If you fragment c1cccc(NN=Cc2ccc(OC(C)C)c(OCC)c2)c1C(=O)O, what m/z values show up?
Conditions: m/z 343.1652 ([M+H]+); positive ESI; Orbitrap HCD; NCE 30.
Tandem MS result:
164.0707/999 C9H10NO2+,
137.0473/556 C7H7NO2+,
206.1178/353 C12H16NO2+,
283.1076/338 C16H15N2O3+,
120.0445/208 C7H6NO+,
94.0651/202 C6H8N+,
165.0660/152 C8H9N2O2+,
257.1284/123 C15H17N2O2+
